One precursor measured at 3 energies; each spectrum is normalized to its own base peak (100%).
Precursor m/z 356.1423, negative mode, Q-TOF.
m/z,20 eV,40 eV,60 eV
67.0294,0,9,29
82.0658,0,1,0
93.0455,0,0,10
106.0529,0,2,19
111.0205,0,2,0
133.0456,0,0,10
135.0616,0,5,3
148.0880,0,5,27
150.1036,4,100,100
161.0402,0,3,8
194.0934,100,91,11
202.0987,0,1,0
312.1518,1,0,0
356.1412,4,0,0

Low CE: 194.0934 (C9H12N3O2-) most intense. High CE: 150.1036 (C8H12N3-) most intense.
Q: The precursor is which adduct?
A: [M-H]-
Q: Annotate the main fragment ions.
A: 194.0934 C9H12N3O2-, 150.1036 C8H12N3-, 148.0880 C8H10N3-, 133.0456 C9H6F-, 67.0294 C3H3N2-
Q: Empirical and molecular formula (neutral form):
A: C19H20FN3O3
Q: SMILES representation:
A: O=C(O)c1cn[nH]c1C1CCCCN1C(=O)CC=Cc1ccc(F)cc1
Q: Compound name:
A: 5-{1-[4-(4-fluorophenyl)but-3-enoyl]piperidin-2-yl}-1H-pyrazole-4-carboxylic acid
